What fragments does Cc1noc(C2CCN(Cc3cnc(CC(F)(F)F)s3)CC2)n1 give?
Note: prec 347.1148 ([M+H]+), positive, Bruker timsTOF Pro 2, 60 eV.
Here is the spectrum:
strong (>30%): 115.9965 180.0092 [C6H5F3NS+]
medium (5-30%): 70.9955 82.0658 [C5H8N+] 110.0214 111.0139 136.0369 160.0030 [C6H4F2NS+]
CCS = 173.2
